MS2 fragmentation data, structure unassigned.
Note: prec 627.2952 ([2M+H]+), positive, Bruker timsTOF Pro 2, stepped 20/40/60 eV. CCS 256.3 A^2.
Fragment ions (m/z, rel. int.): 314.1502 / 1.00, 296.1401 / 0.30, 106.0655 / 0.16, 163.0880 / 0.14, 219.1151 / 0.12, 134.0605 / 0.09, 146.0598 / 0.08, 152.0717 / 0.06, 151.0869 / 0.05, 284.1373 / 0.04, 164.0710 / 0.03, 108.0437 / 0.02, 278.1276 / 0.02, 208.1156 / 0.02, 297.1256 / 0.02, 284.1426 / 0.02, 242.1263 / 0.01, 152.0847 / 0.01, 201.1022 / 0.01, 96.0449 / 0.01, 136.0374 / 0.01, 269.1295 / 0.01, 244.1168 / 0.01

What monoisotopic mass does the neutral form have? 313.1426. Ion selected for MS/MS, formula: C34H39N6O6+. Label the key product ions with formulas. 314.1502 C17H20N3O3+; 296.1401 C17H18N3O2+; 163.0880 C9H11N2O+; 134.0605 C8H8NO+; 106.0655 C7H8N+. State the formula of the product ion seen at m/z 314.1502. C17H20N3O3+. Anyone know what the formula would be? C17H19N3O3. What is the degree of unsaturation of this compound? 10. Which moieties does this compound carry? amide, pyridine. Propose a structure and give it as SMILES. Cc1cnc(C(=O)NC2CCOC2c2ccc(=O)[nH]c2)cc1C.
